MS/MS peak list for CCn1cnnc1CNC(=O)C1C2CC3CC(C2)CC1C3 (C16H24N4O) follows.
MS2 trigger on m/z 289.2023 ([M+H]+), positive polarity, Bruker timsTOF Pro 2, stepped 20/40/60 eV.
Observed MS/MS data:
- Dominant (above 30% of base peak): 127.098 [C5H11N4+] / 135.117 [C10H15+] / 289.203 [C16H25N4O+]
- Intermediate (5-30%): 70.040 [C2H4N3+] / 79.054 [C6H7+] / 93.070 [C7H9+] / 98.072 [C4H8N3+] / 110.071 [C5H8N3+]
Ion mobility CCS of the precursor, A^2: 173.8
